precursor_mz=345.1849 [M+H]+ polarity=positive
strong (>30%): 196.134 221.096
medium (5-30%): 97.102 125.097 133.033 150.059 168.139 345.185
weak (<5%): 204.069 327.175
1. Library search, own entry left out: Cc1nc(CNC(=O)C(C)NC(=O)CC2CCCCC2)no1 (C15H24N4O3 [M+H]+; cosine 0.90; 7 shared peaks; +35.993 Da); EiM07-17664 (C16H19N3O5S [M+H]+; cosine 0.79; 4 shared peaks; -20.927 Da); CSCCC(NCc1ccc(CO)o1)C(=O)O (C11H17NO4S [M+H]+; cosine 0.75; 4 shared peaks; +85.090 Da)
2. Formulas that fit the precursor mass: C16H28N2O4S (+1.9 ppm), C10H29N6O3PS (+4.9 ppm), C13H24N6O5 (-9.3 ppm); 51 CHNOPSFCl formulas within 10 ppm
3. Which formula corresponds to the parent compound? C16H28N2O4S
4. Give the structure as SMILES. CC(NC(=O)CC1CCCCC1)C(=O)NCC1CCS(=O)(=O)C1
5. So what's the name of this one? 2-(2-cyclohexylacetamido)-N-[(1,1-dioxo-1lambda6-thiolan-3-yl)methyl]propanamide
6. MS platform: Bruker timsTOF Pro 2
7. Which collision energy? stepped 20/40/60 eV
8. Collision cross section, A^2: 186.1
